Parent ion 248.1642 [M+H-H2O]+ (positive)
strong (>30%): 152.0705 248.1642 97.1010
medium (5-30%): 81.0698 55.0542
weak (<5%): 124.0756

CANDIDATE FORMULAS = C15H23NO3 (-1.2 ppm), C10H24ClN5O (+2.1 ppm), C8H23N7OS (-3.7 ppm); 6 CHNOPSFCl formulas within 5 ppm
FORMULA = C15H23NO3
FRAGMENTS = 152.0705 C8H10NO2+; 97.1010 C7H13+; 81.0698 C6H9+; 55.0542 C4H7+
SMILES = C(=O)(O)C1CC=CCC1C(=O)NC1CCC(C)CC1
INSTRUMENT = Orbitrap ID-X
COLLISION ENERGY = NCE 20%
